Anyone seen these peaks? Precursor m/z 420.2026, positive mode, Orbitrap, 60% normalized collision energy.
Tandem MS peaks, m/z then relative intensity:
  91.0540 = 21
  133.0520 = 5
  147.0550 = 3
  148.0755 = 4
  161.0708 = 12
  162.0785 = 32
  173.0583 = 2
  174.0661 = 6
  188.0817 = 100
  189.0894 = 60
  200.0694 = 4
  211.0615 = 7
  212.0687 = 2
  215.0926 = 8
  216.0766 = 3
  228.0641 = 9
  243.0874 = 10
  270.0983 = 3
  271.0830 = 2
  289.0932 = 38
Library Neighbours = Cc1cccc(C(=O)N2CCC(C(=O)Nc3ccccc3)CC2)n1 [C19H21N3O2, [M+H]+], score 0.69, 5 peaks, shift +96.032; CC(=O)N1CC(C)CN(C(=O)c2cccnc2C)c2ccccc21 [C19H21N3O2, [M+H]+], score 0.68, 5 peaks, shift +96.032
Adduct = [M+H]+
Formula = C23H25N5O3
Precursor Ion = C23H26N5O3+
Fragments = 243.0874 C12H11N4O2+, 215.0926 C11H11N4O+, 91.0540 C7H7+
Diagnostic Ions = 91.0540 = benzyl/tropylium
Groups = amide, methoxy, aniline nitrogen, benzene ring
Smiles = COc1ccc(N2CCn3c2nnc(C(=O)NC(C)CCc2ccccc2)c3=O)cc1
